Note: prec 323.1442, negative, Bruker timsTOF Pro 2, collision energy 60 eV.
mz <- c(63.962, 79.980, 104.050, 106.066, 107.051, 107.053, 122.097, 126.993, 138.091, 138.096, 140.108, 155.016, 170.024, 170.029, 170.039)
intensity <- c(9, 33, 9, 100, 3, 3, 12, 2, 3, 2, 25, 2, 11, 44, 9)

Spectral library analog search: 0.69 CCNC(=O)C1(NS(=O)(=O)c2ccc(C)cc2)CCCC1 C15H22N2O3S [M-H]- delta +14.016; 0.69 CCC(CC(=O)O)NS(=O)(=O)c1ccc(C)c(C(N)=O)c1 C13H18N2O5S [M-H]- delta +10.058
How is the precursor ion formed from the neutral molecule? [M-H]-
Neutral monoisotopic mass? 324.1508
Give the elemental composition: C16H24N2O3S
Which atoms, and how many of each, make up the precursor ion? C16H23N2O3S-
Product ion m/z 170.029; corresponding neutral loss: C9H15NO
Q: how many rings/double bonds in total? 6
Output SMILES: Cc1ccc(S(=O)(=O)NCCC(=O)NC2CCCCC2)cc1
Annotated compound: N-cyclohexyl-3-(4-methylbenzenesulfonamido)propanamide
